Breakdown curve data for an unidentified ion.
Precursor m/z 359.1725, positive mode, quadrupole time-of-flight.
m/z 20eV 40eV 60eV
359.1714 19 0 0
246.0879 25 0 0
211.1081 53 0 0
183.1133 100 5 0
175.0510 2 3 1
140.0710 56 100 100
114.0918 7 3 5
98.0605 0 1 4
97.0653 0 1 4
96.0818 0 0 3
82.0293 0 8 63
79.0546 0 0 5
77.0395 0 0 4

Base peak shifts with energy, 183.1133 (C9H15N2O2+) first, then 140.0710 (C7H10NO2+) at the top of the ramp.
{"adduct": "[M+H]+", "fragments": "246.0879 C12H12N3O3+, 183.1133 C9H15N2O2+, 140.0710 C7H10NO2+, 82.0293 C4H4NO+", "formula": "C18H22N4O4", "smiles": "COc1ccccc1-c1noc(C(C)NC(=O)N2CC3CCC(C2)O3)n1"}
